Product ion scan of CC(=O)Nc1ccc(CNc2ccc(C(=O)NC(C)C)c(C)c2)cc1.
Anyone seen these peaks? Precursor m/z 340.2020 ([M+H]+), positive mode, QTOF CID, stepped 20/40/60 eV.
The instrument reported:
[77.0391,0.03] <C6H5+> / [106.0661,0.95] <C7H8N+> / [108.0811,0.05] <C7H10N+> / [134.0611,0.43] <C8H8NO+> / [148.0766,0.15] <C9H10NO+> / [281.1291,1.00] <C17H17N2O2+> / [298.1919,0.03] <C18H24N3O+> / [340.2030,0.03] <C20H26N3O2+>
